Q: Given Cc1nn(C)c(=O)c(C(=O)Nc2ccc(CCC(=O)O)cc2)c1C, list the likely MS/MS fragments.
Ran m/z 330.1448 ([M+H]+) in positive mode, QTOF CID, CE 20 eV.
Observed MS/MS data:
136.040/2
165.066/100
183.077/28
312.135/65
330.146/17
